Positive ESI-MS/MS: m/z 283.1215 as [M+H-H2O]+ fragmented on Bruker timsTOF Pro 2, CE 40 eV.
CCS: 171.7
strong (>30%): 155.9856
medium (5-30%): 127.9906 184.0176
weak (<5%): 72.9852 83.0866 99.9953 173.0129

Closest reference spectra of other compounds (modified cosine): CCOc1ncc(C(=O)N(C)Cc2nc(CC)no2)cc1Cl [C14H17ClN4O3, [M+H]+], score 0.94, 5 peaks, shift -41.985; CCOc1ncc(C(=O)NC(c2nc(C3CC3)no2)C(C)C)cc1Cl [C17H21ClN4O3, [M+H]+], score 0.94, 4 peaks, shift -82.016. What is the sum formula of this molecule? C14H21ClN2O3. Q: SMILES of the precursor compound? CCOc1ncc(C(=O)NCC(C)(O)C(C)C)cc1Cl.
